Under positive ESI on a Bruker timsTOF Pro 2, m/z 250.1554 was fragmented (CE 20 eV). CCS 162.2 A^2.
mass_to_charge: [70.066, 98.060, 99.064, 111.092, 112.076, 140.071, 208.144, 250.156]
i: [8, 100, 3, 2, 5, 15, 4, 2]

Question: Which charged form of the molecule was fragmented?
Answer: [M+H-CH3OH]+
Question: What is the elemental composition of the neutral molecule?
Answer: C14H23N3O3
Question: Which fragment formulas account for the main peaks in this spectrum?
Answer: 140.071 C7H10NO2+, 98.060 C5H8NO+, 70.066 C4H8N+
Question: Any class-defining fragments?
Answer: 70.066 = pyrrolinium (proline/pyrrolidine immonium)
Question: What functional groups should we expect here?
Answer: amide, methoxy, pyrrolidine
Question: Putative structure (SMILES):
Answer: CCC(CC)(OC)c1noc(C2CCN(C(C)=O)C2)n1
